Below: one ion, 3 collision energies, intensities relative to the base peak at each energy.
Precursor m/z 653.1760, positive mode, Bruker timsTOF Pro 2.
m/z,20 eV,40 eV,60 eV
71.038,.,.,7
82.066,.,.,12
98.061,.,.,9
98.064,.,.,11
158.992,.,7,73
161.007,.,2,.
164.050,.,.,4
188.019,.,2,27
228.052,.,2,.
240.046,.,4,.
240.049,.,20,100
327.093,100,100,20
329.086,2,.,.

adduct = [2M+H]+
fragments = 240.049 C11H11FNO2S+; 82.066 C5H8N+
formula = C13H15FN4O3S
smiles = c1ccc(S(=O)(=O)N2CCC(O)(Cn3ccnn3)C2)c(F)c1
